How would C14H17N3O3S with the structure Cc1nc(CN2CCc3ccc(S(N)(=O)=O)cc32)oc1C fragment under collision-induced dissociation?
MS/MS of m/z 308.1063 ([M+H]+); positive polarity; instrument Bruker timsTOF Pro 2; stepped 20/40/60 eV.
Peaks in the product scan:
Strong:
110.061
Medium:
291.081 211.055 227.119 308.108 130.066 131.073
Weak:
185.108 183.093 132.081 184.100
